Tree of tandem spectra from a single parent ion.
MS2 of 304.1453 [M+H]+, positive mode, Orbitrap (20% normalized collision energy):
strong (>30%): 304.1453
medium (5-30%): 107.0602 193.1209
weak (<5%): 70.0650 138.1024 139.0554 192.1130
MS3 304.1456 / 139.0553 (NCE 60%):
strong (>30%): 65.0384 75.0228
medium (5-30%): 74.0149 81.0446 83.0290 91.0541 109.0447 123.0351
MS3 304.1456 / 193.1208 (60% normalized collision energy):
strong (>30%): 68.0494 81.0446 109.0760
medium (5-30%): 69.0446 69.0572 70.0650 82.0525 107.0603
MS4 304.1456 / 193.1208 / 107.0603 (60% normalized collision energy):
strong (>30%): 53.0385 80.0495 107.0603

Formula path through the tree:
C16H19FN3O2+, minus C8H11N3O gives C8H8FO+
C16H19FN3O2+, minus C6H4FO gives C10H15N3O+, minus C4H8NO gives C6H7N2+
{"formula": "C16H18FN3O2", "smiles": "CC(Oc1ccccc1F)C(=O)N1CC(Cn2ccnc2)C1"}
